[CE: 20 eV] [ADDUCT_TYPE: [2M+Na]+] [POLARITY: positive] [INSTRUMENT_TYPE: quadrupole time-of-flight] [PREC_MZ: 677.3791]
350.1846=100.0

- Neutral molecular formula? C19H25N3O2
